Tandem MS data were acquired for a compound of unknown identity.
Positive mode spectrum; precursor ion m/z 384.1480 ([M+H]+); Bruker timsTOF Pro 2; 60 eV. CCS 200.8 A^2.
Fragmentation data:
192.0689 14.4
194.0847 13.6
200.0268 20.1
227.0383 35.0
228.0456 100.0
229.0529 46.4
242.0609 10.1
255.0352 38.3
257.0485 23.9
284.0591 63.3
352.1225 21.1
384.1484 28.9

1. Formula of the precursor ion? C21H23ClN3O2+
2. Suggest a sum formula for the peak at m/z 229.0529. C13H10ClN2+
3. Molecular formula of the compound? C21H22ClN3O2
4. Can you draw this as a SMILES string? CC1(C)CN(C(=O)c2ccc3ncn(-c4ccc(Cl)cc4)c3c2)CCC1O
